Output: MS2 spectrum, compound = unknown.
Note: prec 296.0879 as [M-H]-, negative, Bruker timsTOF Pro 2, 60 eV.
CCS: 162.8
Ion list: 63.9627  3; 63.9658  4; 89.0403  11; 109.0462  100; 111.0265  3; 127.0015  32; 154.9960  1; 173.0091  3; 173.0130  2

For [M-H]- the neutral molecule weighs 296.0879 + 1.0073 = 297.0952.
Taking C13H16FN3O2S from the 35 candidates at 10 ppm (+1.5 ppm error, RDBE 7).
Fragment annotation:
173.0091 C7H6FO2S-, loss of C6H9N3
127.0015 C6H4FS-, loss of C7H11N3O2
109.0462 C7H6F-, loss of C6H9N3O2S
63.9627 O2S-, loss of C13H15FN3
Correct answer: Cc1cc(F)ccc1S(=O)(=O)Nc1c(C)nn(C)c1C with formula C13H16FN3O2S
